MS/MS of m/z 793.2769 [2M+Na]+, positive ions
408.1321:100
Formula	C23H19N3O3
Fragments	408.1321 C23H19N3NaO3+
Rdbe	16
Instrument	Bruker timsTOF Pro 2
Collision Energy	40 eV
Ccs	282.8
